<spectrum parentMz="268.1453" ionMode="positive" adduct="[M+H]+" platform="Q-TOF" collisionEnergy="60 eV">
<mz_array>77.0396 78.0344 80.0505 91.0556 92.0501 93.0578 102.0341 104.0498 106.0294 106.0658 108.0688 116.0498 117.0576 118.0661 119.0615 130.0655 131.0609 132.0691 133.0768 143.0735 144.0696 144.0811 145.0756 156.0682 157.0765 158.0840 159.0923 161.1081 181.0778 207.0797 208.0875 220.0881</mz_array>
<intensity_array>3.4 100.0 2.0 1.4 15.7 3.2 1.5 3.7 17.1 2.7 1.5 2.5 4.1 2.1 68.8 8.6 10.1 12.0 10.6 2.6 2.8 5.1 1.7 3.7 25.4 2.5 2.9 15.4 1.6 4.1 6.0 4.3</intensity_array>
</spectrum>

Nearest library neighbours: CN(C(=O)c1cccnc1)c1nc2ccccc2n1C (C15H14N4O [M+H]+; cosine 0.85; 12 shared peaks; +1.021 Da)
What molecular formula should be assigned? C16H17N3O
Assigned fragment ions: 157.0765 C10H9N2+, 119.0615 C7H7N2+, 78.0344 C5H4N+
What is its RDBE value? 10
Compound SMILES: O=C(Nc1ccccc1N1CCCC1)c1cccnc1
